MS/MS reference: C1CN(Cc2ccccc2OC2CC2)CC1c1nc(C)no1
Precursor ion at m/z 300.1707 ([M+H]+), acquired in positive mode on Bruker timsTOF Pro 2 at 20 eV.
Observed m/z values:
91.055:25 | 107.050:3 |
119.086:14 | 129.070:2 |
147.081:100 | 195.114:4 |
300.172:32
CCS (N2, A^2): 171.2
